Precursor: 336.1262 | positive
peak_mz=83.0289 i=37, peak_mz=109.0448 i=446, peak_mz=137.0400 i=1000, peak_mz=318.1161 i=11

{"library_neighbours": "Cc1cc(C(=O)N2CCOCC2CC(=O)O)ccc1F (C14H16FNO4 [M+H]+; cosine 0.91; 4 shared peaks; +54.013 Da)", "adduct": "[M+H]+", "neutral_mass": "335.1182", "candidate_formulas": "C10H16ClF2N9 (+1.2 ppm), C18H14FN5O (+2.0 ppm), C9H18ClN9O3 (-9.5 ppm); 58 CHNOPSFCl formulas within 10 ppm", "formula": "C18H14FN5O", "fragments": "137.0400 C8H6FO+, 109.0448 C7H6F+", "diagnostic_ions": "109.0448 = fluorobenzyl", "smiles": "Cc1nc(NC(=O)c2ccc(C)c(F)c2)n(-c2ccc(C#N)cc2)n1", "instrument": "Bruker timsTOF Pro 2", "collision_energy": "40 eV", "ccs": "183.6"}
